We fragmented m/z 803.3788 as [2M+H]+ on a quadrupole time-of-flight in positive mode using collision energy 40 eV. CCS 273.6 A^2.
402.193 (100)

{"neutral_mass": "401.1852", "formula": "C23H23N5O2", "precursor_ion": "C46H47N10O4+", "fragments": "402.193 C23H24N5O2+"}
